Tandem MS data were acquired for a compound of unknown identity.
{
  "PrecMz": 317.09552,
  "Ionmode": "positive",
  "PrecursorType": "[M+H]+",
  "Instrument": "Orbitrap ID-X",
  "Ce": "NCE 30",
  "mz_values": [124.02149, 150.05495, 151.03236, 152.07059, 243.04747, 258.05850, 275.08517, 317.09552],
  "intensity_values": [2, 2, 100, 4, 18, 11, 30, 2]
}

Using [M+H]+, the arithmetic 317.09552 - 1.0073 gives 316.0882 Da for M.
With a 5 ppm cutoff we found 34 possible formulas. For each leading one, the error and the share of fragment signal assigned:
C16H16N2O3S +0.3 ppm, 100%
C9H16N8OS2 -1.9 ppm, 86%
C11H17ClN6OS +3.0 ppm, 96%
C10H17N6O2PS +3.5 ppm, 100%
Coverage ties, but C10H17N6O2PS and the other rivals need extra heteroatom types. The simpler C16H16N2O3S is right (+0.3 ppm; RDBE 10).
My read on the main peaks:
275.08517 C14H15N2O2S+, loss of ketene (C2H2O)
258.05850 C14H12NO2S+, loss of C2H5NO
243.04747 C14H11O2S+, loss of C2H6N2O
152.07059 C8H10NO2+, loss of C8H7NOS
151.03236 C7H7N2S+, loss of C9H10O3
Conclusion: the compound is COc1ccc(C2CC(c3ccsc3)=NN2C(C)=O)cc1O, formula C16H16N2O3S.
Any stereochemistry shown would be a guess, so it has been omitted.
